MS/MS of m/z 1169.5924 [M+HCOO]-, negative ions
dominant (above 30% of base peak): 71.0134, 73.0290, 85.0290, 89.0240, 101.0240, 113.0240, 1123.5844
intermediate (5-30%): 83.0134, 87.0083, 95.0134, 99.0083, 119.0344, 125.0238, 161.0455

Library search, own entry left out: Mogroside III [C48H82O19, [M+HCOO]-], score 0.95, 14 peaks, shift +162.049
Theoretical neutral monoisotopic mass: 1124.5979
Formula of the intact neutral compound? C54H92O24
What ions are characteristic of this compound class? 113.0240 = hexuronic-acid or hexose ring fragment
Classification: Steroids and steroid derivatives / Steroidal glycosides
Biosynthetic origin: Terpenoids / Triterpenoids / Cucurbitane triterpenoids
Notes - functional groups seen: alcohol; glycoside; steroid-type tetracycle
What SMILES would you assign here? CC(CCC(OC1OC(CO)C(O)C(O)C1OC1OC(CO)C(O)C(O)C1O)C(C)(C)O)C1CCC2(C)C3CC=C4C(CCC(OC5OC(COC6OC(CO)C(O)C(O)C6O)C(O)C(O)C5O)C4(C)C)C3(C)C(O)CC12C
Known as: Mogroside IV
What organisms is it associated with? Siraitia grosvenorii, Siraitia siamensis
MS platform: Orbitrap ID-X
Collision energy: merged NCE 15/20/60
